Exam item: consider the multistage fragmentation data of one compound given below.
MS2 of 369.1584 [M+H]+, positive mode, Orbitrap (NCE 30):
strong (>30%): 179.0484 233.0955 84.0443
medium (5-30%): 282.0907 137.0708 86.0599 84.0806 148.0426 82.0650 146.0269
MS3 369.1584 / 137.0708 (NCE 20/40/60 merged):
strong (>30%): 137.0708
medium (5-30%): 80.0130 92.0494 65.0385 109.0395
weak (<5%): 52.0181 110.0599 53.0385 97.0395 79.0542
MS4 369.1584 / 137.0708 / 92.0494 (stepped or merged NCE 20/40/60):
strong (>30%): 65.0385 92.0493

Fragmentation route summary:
C16H25N4O4S+, minus C9H16N2O3S gives C7H9N2O+, minus CH3NO gives C6H6N+
FORMULA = C16H24N4O4S
NAME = 4-[(3-{[(6-cyclopropylpyridazin-3-yl)oxy]methyl}pyrrolidin-1-yl)sulfonyl]morpholine
SMILES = O=S(=O)(N1CCOCC1)N1CCC(COc2ccc(C3CC3)nn2)C1
